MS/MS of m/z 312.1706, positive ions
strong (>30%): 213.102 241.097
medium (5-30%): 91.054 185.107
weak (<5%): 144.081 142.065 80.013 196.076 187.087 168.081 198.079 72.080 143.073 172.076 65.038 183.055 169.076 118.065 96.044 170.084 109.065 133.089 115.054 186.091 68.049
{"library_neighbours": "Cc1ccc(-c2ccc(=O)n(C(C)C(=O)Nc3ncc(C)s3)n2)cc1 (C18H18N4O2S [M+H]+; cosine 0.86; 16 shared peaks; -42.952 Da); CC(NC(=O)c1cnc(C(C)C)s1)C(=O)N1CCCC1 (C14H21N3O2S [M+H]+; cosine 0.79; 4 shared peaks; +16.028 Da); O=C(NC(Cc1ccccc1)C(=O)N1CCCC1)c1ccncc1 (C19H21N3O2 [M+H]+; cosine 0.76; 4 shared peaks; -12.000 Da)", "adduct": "[M+H]+", "candidate_formulas": "C18H21N3O2 (-0.2 ppm), C9H23FN7O2P (-0.5 ppm), C13H24F3N3S (-3.1 ppm), C13H21F4N3O (+4.0 ppm); 13 CHNOPSFCl formulas within 5 ppm", "formula": "C18H21N3O2", "precursor_ion": "C18H22N3O2+", "groups": "amide, benzene ring, pyrrolidine", "smiles": "Cc1ccc(-c2ccc(=O)n(C(C)C(=O)N3CCCC3)n2)cc1", "instrument": "Orbitrap ID-X, MSn scans merged into one pseudo-MS2", "collision_energy": "merged NCE 15/20/40/60"}
